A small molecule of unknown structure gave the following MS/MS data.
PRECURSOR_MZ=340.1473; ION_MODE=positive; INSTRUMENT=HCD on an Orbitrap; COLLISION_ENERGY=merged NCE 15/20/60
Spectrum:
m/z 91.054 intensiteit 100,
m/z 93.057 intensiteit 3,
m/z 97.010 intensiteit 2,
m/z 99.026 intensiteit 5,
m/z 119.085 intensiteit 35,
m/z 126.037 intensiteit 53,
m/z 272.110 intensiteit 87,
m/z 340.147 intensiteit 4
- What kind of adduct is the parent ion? [M+H]+
- Neutral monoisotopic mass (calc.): 339.1405
- What's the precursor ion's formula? C19H22N3OS+
- Annotate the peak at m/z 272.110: C16H18NOS+
- Telltale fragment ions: 91.054 = benzyl/tropylium
- Which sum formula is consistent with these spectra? C19H21N3OS
- Which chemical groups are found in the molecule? amide, benzene ring, thiophene, pyrazole
- Output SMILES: CCC(C(=O)NCC(c1ccsc1)n1cccn1)c1ccccc1
